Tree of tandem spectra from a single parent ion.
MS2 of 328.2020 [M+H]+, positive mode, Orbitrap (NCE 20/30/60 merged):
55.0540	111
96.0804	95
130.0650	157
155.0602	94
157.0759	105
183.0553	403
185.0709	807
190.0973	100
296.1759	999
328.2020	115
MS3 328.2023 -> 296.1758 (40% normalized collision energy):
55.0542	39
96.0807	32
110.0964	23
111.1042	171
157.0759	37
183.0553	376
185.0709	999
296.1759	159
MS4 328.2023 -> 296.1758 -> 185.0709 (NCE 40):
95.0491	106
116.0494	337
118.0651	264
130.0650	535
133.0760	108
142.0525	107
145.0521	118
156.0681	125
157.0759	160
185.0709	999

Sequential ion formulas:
C19H26N3O2+ -(CH4O)-> C18H22N3O+ -(C7H13N)-> C11H9N2O+
formula	C19H25N3O2
smiles	c1(COC)c(C(=O)N2CC(C)CC(C)C2)cnn1-c1ccccc1
